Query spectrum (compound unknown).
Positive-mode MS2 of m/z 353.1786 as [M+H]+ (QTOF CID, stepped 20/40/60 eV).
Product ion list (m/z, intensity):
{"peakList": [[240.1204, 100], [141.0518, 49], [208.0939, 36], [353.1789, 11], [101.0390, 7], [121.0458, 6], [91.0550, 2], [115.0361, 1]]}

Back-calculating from [M+H]+, 353.1786 - 1.0073 yields a neutral mass of 352.1713 Da.
Formula: C17H22F2N4O2, +0.7 ppm, RDBE 8 (one of 50 candidates at 10 ppm).
Consistent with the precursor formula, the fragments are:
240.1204 C13H16F2NO+, loss of C4H7N3O
208.0939 C12H12F2N+, loss of C5H11N3O2
141.0518 C8H7F2+, loss of C9H16N4O2
101.0390 C8H5+, loss of C9H18F2N4O2
Which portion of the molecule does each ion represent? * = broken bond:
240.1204 *C1CC(OC)CN1CCc1ccc(F)c(F)c1
208.0939 *C1CC(*)N(CCc2ccc(F)c(F)c2)C1
141.0518 *CCc1ccc(F)c(F)c1
ID: CCn1c(C2CC(OC)CN2CCc2ccc(F)c(F)c2)n[nH]c1=O  FORMULA: C17H22F2N4O2
